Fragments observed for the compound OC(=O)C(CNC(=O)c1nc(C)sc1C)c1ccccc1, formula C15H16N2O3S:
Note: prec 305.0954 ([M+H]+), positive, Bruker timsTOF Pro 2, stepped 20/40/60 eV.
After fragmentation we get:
70.996 (4)  98.991 (15)  103.055 (24)  131.050 (6)  140.017 (100)  169.044 (48)  259.091 (11)  287.086 (10)
Collision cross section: 167.5
